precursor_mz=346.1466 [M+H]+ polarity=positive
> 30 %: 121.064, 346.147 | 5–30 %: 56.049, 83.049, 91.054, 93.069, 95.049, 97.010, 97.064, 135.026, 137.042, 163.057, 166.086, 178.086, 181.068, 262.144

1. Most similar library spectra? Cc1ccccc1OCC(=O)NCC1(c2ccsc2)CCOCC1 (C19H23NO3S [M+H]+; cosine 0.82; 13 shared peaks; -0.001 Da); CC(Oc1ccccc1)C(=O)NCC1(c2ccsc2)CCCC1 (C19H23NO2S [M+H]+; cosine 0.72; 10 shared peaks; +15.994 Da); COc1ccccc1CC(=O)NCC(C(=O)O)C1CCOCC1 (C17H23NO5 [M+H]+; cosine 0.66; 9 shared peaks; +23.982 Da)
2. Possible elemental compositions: C19H23NO3S (-1.6 ppm), C10H25FN5O3PS (-1.9 ppm), C11H25ClFN5O2S (-2.4 ppm); 31 CHNOPSFCl formulas within 5 ppm
3. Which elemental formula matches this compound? C19H23NO3S
4. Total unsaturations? 9
5. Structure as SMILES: CC(Oc1ccccc1)C(=O)NCC1(c2cccs2)CCOCC1
6. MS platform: Orbitrap ID-X
7. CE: stepped or merged NCE 20/30/60
